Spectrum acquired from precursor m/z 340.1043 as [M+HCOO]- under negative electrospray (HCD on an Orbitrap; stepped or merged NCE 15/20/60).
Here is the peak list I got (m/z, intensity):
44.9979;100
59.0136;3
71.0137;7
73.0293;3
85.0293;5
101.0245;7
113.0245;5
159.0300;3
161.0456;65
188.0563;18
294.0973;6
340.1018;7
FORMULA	C14H17NO6
FRAGMENTS	188.0563 C7H10NO5-; 161.0456 C6H9O5-; 101.0245 C4H5O3-; 71.0137 C3H3O2-; 44.9979 CHO2-
DIAGNOSTIC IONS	113.0245 = hexuronic-acid or hexose ring fragment; 59.0136 = acetate or sugar cross-ring ion
NP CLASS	Amino acids and Peptides / Amino acid glycosides / Cyanogenic glycosides
SMILES	c1cccc(C(C#N)OC2OC(CO)C(O)C(O)C2O)c1
NAME	Prulaurasin
REPORTED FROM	Passiflora edulis, Sambucus nigra, Perilla frutescens, among others
